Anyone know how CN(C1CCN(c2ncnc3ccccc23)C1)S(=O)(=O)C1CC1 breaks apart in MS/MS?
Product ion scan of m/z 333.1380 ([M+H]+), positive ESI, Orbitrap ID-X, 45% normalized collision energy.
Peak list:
# m/z, rel. int.
70.065, 11
158.071, 68
159.079, 100
170.071, 4
171.079, 6
172.087, 24
185.094, 6
198.102, 4
200.106, 8
213.113, 6
227.129, 20
333.138, 46
